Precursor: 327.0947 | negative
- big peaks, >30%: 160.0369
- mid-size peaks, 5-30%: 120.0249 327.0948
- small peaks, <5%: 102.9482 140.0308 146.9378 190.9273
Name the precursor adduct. [M-H]-. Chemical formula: C15H15F3N2O3. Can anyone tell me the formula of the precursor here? C15H14F3N2O3-. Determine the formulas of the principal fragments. 160.0369 C7H5F3N-, 140.0308 C7H4F2N-, 120.0249 C7H3FN-. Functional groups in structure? methoxy; urea; benzene ring; furan; trifluoromethyl. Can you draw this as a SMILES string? COC(CNC(=O)Nc1ccccc1C(F)(F)F)c1ccco1. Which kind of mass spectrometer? Orbitrap ID-X. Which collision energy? merged NCE 15/20/60.
